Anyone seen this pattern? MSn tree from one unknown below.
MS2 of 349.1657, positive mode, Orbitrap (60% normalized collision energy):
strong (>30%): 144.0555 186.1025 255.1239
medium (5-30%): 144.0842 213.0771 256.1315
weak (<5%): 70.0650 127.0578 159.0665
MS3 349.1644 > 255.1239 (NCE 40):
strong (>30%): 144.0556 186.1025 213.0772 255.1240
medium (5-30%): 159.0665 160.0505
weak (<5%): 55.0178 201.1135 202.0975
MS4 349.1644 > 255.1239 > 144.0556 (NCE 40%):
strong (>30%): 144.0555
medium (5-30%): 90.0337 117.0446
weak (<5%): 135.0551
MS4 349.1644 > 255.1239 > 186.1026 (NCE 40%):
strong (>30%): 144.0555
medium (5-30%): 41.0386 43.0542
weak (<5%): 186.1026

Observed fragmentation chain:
C20H21N4O2+ -(C6H6O)-> C14H15N4O+
Adduct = [M+H]+
Formula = C20H20N4O2
Name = 6-[5-(1-PHENOXYETHYL)-1,2,4-OXADIAZOL-3-YL]-1-PROPYL-1H-1,3-BENZODIAZOLE
Smiles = CCCn1cnc2ccc(-c3noc(C(C)Oc4ccccc4)n3)cc21
